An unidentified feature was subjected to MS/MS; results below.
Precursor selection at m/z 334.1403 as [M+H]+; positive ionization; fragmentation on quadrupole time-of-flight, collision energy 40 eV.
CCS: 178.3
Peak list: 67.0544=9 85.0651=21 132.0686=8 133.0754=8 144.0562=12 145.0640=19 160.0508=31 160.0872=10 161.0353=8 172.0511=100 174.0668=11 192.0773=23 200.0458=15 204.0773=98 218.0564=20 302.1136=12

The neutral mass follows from [M+H]+ as 334.1403 - 1.0073 = 333.1330 Da.
10 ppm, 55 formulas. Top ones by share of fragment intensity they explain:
C16H19N3O5 +1.7 ppm, 98%
C12H23F3NO4P +4.0 ppm, 81%
C14H16FN7O2 -5.8 ppm, 95%
C16H19F4NO2 -6.5 ppm, 83%
C15H20N5O2P -7.3 ppm, 90%
Fragment-based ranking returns C16H19N3O5; error = +1.7 ppm, RDBE = 9.
Proposed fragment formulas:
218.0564 C10H8N3O3+, loss of C6H12O2
204.0773 C10H10N3O2+, loss of C6H10O3
200.0458 C10H6N3O2+, loss of C6H14O3
192.0773 C9H10N3O2+, loss of C7H10O3
172.0511 C9H6N3O+, loss of C7H14O4
160.0508 C8H6N3O+, loss of C8H14O4
85.0651 C5H9O+, loss of C11H11N3O4
Fragment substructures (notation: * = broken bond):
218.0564 *C(=O)Nc1ccn2ncc(C(=O)OC)c2c1
204.0773 *COCC(=O)Nc1ccn2ncc(*)c2c1
200.0458 *CC(=O)Nc1ccn2ncc(C(*)=O)c2c1
192.0773 *Nc1ccn2ncc(C(=O)OC)c2c1
Taken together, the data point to COC(=O)c1cnn2ccc(NC(=O)COCC3CCCO3)cc12 (C16H19N3O5).
